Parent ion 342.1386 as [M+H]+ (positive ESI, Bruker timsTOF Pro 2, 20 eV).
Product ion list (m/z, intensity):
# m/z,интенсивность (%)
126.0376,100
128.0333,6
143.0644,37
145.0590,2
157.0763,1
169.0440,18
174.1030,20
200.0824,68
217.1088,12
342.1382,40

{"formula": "C17H19N5OS", "smiles": "Cc1cnc(C(C)NC(=O)NCc2cccc(-n3ccnc3)c2)s1", "name": "1-{[3-(1H-imidazol-1-yl)phenyl]methyl}-3-[1-(5-methyl-1,3-thiazol-2-yl)ethyl]urea"}
